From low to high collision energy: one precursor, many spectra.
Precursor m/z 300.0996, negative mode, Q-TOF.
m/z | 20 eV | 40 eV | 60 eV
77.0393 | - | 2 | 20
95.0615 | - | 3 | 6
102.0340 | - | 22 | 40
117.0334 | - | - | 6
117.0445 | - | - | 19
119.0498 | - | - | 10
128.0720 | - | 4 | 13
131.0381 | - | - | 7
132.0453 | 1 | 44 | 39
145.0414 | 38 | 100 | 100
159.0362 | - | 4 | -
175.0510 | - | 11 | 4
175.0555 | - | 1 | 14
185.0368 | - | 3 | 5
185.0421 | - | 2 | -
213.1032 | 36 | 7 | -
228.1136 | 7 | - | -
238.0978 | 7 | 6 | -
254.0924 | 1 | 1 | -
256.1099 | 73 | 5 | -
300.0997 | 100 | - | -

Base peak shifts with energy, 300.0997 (C15H14N3O4-) first, then 145.0414 (C8H5N2O-) at the top of the ramp.
Which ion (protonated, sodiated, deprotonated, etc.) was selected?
[M-H]-
Which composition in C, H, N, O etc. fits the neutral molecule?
C15H15N3O4
Exam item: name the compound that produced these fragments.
(2R)-1-(4-oxo-3,4-dihydrophthalazine-1-carbonyl)piperidine-2-carboxylic acid
Q: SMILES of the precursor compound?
O=C(O)C1CCCCN1C(=O)c1n[nH]c(=O)c2ccccc12
